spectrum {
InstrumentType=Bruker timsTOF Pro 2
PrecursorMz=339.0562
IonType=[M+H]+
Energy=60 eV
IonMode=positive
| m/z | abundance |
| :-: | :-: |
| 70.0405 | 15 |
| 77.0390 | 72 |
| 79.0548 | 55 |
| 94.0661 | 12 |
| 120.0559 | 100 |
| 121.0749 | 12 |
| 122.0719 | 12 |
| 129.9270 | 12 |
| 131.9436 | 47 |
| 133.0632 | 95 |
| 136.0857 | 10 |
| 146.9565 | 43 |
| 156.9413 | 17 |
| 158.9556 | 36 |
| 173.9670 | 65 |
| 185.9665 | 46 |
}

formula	C12H15BrN6O
fragments	185.9665 C5H5BrN3+; 173.9670 C4H5BrN3+; 120.0559 C6H6N3+; 79.0548 C6H7+; 77.0390 C6H5+
name	(1R,2R)-2-{[(5-bromopyrimidin-4-yl)amino]methyl}-4-(4H-1,2,4-triazol-3-yl)cyclopentan-1-ol
smiles	OC1CC(c2nnc[nH]2)CC1CNc1ncncc1Br
